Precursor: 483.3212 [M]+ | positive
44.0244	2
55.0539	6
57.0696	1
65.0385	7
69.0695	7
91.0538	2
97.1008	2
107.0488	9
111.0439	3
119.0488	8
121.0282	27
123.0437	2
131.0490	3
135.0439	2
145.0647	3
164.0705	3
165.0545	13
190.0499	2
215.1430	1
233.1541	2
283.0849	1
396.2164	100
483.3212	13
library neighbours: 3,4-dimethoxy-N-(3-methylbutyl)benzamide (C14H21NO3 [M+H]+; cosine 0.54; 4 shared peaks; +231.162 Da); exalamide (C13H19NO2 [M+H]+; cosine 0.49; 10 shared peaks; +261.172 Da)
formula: C29H43N2O4+
fragments: 396.2164 C24H30NO4+, 131.0490 C9H7O+, 121.0282 C7H5O2+, 119.0488 C8H7O+, 107.0488 C7H7O+, 69.0695 C5H9+, 65.0385 C5H5+, 55.0539 C4H7+
smiles: CCCCCCCCOc1ccccc1C(=O)Nc1ccc(C(=O)OCC[N+](C)(CC)CC)cc1
name: Otilonium
instrument: Orbitrap ID-X, MSn scans merged into one pseudo-MS2
collision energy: NCE 20/30/40/60 merged
